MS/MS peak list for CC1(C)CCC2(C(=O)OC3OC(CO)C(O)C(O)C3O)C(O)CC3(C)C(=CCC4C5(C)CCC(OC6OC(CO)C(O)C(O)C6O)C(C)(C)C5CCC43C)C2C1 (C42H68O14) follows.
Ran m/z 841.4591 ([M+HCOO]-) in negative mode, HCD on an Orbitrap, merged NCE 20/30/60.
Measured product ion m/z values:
Mass | I % | annotation
:-: | :-: | :-:
633.401 | 100 | 
101.024 | 77 | C4H5O3-
71.013 | 53 | C3H3O2-
85.029 | 51 | C4H5O2-
73.029 | 35 | C3H5O2-
59.013 | 30 | C2H3O2-
113.024 | 28 | C5H5O3-
161.045 | 21 | C6H9O5-
